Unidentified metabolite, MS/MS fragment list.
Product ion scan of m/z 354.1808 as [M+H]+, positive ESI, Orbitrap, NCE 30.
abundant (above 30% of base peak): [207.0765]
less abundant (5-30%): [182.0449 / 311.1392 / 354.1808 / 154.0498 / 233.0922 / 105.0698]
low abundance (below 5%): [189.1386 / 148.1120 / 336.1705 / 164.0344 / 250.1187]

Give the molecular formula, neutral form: C20H23N3O3. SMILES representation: O=C(c1ccc2c(n1)OCCO2)N1CCN(CCc2ccccc2)CC1.
